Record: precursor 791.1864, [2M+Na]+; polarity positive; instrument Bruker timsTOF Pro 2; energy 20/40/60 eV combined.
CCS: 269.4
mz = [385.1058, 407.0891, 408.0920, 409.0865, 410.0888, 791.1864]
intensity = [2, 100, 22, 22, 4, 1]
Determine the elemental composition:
C19H17ClN4O3
